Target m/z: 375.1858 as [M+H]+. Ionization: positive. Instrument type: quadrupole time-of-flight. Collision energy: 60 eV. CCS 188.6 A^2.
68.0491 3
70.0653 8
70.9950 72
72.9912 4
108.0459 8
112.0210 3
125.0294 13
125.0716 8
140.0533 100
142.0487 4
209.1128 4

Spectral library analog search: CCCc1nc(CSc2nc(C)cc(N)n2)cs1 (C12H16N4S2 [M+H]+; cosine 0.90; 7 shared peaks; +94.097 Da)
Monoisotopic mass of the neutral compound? 374.1776
Proposed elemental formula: C19H26N4O2S
Which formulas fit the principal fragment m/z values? 140.0533 C7H10NS+, 125.0716 C6H9N2O+, 125.0294 C6H7NS+, 108.0459 C6H6NO+, 70.0653 C4H8N+
Any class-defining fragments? 70.0653 = pyrrolinium (proline/pyrrolidine immonium)
Give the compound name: N-{[4-({1-[(2-propyl-1,3-thiazol-4-yl)methyl]pyrrolidin-3-yl}oxy)pyridin-2-yl]methyl}acetamide
Which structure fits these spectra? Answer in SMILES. CCCc1nc(CN2CCC(Oc3ccnc(CNC(C)=O)c3)C2)cs1
